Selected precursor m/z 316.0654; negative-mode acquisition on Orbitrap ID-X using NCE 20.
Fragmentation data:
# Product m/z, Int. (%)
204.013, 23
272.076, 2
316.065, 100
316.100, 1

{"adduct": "[M-H]-", "formula": "C13H16FNO5S", "name": "rac-(1R,3S)-3-(3-fluoro-4-methoxybenzenesulfonamido)cyclopentane-1-carboxylic acid", "smiles": "COc1ccc(S(=O)(=O)NC2CCC(C(=O)O)C2)cc1F"}
